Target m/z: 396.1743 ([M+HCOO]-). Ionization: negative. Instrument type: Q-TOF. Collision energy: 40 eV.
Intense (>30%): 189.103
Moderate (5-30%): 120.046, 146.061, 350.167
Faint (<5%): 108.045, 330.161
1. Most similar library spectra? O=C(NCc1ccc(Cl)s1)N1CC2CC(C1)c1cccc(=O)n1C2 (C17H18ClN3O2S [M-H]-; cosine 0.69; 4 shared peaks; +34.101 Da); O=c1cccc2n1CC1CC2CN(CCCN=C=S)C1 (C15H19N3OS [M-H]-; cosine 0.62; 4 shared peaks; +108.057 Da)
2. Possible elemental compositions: C18H23F2N3O2 (+0.8 ppm), C17H28ClF2NO2 (-4.5 ppm), C14H19F2N9 (+8.4 ppm), C16H31ClNO3P (+8.8 ppm); 41 CHNOPSFCl formulas within 10 ppm
3. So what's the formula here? C18H23F2N3O2
4. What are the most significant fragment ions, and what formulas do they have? 350.167 C18H22F2N3O2-, 330.161 C18H21FN3O2-, 189.103 C11H13N2O-, 146.061 C9H8NO-
5. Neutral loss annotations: CH2O2 (formic acid from the adduct) to 350.167
6. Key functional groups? urea; pyridine; piperidine
7. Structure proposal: O=C(NC1CCC(F)(F)CC1)N1CC2CC(C1)c1cccc(=O)n1C2
